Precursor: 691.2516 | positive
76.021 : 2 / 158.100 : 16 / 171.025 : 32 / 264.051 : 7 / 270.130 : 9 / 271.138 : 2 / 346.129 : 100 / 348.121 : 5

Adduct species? [2M+H]+. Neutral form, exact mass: 345.1210. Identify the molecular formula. C16H21F2NO3S. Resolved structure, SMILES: CCC1(CC)CN(C(=O)c2ccc(OC(F)F)cc2)CCS1=O. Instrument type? Bruker timsTOF Pro 2. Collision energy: stepped 20/40/60 eV. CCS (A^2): 263.3.
